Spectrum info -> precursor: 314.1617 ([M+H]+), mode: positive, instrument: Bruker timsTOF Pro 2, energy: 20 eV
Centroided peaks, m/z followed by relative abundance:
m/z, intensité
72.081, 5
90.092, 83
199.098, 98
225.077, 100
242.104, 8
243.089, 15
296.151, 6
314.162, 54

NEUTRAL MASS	313.1539
CANDIDATE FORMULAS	C10H25Cl2N7 (-1.4 ppm), C16H19N5O2 (+1.8 ppm), C14H29Cl2NO2 (-9.9 ppm); 28 CHNOPSFCl formulas within 10 ppm
FORMULA	C16H19N5O2
FRAGMENTS	225.077 C12H9N4O+, 199.098 C11H11N4+, 90.092 C4H12NO+
NAME	1-[1-(3-cyanophenyl)-5-methyl-1H-pyrazol-3-yl]-3-[(2S)-1-hydroxybutan-2-yl]urea
SMILES	CCC(CO)NC(=O)Nc1cc(C)n(-c2cccc(C#N)c2)n1
